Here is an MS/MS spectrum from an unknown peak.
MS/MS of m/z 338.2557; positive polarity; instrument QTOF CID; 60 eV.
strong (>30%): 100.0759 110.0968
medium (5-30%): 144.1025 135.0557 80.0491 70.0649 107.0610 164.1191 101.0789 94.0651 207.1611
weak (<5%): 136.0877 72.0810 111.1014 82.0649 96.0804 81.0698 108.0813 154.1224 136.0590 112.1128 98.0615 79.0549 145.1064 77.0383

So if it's [M+H]+, the molecule itself is 338.2557 - 1.0073 = 337.2484 Da.
Considering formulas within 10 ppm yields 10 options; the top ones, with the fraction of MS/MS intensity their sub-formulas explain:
C14H32FN5O3 -1.5 ppm, 47%
C17H31N5O2 +1.9 ppm, 78%
C15H36N3O3P -3.0 ppm, 45%
C14H35N5O2S -8.1 ppm, 45%
C17H36FNO2S +9.9 ppm, 45%
C17H31N5O2 was retained as the molecular formula: +1.9 ppm, RDBE 5, best fragment agreement.
Peak-by-peak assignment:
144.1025 C7H14NO2+, loss of C10H18N4
110.0968 C7H12N+, loss of C10H20N4O2
100.0759 C5H10NO+, loss of C12H22N4O; methylene-morpholinium
80.0491 C5H6N+, loss of C12H26N4O2
70.0649 C4H8N+, loss of C13H24N4O2
Assign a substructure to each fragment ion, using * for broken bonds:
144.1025 *CC(O)CN1CCOCC1
110.0968 *CC1CCCN(C*)C1
100.0759 *CN1CCOCC1
80.0491 *C1CCCN(*)C1
With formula C17H31N5O2, the structure that explains the spectrum is Cc1nc(C)n(CC2CCCN(CC(O)CN3CCOCC3)C2)n1.
Stereochemical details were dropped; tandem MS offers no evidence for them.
